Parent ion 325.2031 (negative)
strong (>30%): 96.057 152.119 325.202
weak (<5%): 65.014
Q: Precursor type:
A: [M-H]-
Q: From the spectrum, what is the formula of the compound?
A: C19H26N4O
Q: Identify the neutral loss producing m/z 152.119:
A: C11H11NO
Q: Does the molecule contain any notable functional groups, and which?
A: urea; benzene ring; pyrazole
Q: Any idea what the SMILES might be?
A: Cc1cc(NC(=O)NCC2(c3ccccc3)CC2)n(C(C)(C)C)n1
Q: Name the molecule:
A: 1-(1-tert-butyl-3-methyl-1H-pyrazol-5-yl)-3-[(1-phenylcyclopropyl)methyl]urea
Q: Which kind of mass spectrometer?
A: Bruker timsTOF Pro 2
Q: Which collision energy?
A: stepped 20/40/60 eV
Q: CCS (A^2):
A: 198.9
